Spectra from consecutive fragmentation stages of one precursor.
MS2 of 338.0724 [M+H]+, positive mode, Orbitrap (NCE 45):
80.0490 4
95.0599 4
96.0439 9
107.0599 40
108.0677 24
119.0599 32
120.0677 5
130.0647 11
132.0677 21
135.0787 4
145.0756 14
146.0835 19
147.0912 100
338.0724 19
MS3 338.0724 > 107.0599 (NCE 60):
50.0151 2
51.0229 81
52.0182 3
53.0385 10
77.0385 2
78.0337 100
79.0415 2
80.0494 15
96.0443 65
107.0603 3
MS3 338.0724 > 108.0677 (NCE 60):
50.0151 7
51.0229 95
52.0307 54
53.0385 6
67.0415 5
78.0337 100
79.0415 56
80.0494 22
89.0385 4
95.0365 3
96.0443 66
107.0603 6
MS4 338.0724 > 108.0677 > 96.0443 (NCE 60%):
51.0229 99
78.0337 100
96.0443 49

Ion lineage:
C15H17ClN3O2S+ -(C9H10ClNO2S)-> C6H7N2+
C15H17ClN3O2S+ -(C9H9ClNO2S)-> C6H8N2+
1. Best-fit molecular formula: C15H16ClN3O2S
2. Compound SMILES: O=S(=O)(NC1CCN(c2ccccn2)C1)c1cccc(Cl)c1
